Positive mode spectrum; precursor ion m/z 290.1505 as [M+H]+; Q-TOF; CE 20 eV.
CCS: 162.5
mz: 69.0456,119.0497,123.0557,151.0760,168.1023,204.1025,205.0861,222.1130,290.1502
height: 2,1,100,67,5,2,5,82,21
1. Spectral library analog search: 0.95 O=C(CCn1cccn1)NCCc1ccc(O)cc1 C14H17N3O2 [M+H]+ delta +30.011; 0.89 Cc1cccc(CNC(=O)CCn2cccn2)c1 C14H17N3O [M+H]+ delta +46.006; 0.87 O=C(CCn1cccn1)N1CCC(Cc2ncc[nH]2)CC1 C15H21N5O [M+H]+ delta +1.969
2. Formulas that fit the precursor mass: C15H19N3O3 (+2.0 ppm), C13H24NO4P (-3.7 ppm), C9H21F2N3O5 (-5.9 ppm); 19 CHNOPSFCl formulas within 10 ppm
3. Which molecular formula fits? C15H19N3O3
4. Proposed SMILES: COc1cc(CCNC(=O)CCn2cccn2)ccc1O
5. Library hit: N-[2-(4-hydroxy-3-methoxyphenyl)ethyl]-3-(1H-pyrazol-1-yl)propanamide
